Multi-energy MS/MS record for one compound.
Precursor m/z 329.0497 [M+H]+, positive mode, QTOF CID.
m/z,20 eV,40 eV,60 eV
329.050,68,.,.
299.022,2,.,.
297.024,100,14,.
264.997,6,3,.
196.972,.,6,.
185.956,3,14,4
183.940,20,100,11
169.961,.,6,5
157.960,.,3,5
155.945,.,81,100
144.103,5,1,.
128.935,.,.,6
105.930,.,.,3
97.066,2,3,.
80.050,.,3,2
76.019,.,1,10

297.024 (C12H14BrN2O2+) dominates at low energy and 155.945 (C5H3BrN+) at high energy.
From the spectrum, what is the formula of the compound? C13H17BrN2O3. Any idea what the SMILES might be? COCC1CC(OC)CN1C(=O)c1cncc(Br)c1.
